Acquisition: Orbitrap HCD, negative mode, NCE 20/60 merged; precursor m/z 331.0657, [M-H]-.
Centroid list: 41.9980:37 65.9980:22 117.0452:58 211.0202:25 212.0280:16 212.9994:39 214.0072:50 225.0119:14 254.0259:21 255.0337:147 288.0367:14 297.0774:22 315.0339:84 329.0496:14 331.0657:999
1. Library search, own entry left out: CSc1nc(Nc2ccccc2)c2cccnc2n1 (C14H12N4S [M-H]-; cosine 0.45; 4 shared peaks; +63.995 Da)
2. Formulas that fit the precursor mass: C18H12N4OS (-0.6 ppm), C19H18Cl2O (-1.5 ppm), C8H18FN4O5PS (+3.1 ppm), C15H13FN4O2S (-4.1 ppm); 43 CHNOPSFCl formulas within 5 ppm
3. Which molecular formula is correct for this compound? C18H12N4OS
4. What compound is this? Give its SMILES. Cc1nn(-c2ccccc2)c2[nH]c(=O)c(C#N)c(-c3cccs3)c12
5. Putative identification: 3-methyl-6-oxo-1-phenyl-4-(2-thienyl)-6,7-dihydro-1H-pyrazolo[3,4-b]pyridine-5-carbonitrile
